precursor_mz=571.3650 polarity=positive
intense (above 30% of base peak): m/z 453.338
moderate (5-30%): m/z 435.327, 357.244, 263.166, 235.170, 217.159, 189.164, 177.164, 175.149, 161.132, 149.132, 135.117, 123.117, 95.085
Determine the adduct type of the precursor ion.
[M+H]+
Neutral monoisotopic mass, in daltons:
570.3557
Based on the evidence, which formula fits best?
C34H50O7
What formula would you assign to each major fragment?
453.338 C30H45O3+; 217.159 C15H21O+; 189.164 C14H21+; 177.164 C13H21+; 175.149 C13H19+; 149.132 C11H17+; 123.117 C9H15+; 95.085 C7H11+
Chemical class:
Lipids and lipid-like molecules > Prenol lipids > Triterpenoids
2D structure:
C(=O)(O)C1(C)CCC2(C)CCC3(C)C(=CC(=O)C4C5(C)CCC(OC(=O)CCC(=O)O)C(C)(C)C5CCC43C)C2C1
Exam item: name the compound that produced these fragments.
carbenoxolone
Which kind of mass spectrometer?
Orbitrap ID-X
Energy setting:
30% (normalized)
